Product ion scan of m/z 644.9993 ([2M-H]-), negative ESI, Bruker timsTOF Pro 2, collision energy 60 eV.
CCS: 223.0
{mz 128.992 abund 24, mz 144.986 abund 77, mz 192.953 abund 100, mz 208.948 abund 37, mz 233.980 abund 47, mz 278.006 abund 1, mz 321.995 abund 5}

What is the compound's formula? C11H11ClFNO5S
Can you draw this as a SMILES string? O=C(O)C1COCCN1S(=O)(=O)c1ccc(F)c(Cl)c1
